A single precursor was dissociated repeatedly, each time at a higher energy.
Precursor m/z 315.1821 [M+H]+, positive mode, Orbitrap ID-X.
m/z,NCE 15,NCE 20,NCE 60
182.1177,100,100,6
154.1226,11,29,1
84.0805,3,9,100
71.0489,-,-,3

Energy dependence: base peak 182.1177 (C10H16NO2+) at low CE -> 84.0805 (C5H10N+) at high CE.
fragments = 182.1177 C10H16NO2+; 154.1226 C9H16NO+; 84.0805 C5H10N+
formula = C17H22N4O2
smiles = CCCC(=O)N1CCCCC1C(=O)Nc1nc2ccccc2[nH]1
